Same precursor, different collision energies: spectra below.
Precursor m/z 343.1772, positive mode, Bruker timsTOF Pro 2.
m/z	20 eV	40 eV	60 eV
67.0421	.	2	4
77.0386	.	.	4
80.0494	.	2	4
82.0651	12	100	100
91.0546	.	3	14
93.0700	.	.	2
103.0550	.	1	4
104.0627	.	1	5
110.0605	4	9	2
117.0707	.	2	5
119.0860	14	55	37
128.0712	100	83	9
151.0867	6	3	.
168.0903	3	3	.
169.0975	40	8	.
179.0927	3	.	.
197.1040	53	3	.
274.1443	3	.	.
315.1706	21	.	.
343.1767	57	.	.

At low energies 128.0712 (C6H10NO2+) dominates the spectrum; 82.0651 (C5H8N+) does so at high energies.
Precursor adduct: [M+H]+
Major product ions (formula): 197.1040 C8H13N4O2+, 128.0712 C6H10NO2+, 119.0860 C9H11+, 91.0546 C7H7+, 82.0651 C5H8N+
Top-ranked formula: C18H22N4O3
Please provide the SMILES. CCc1cccc(CC(=O)NC2CC(C(=O)O)CC2n2ccnn2)c1
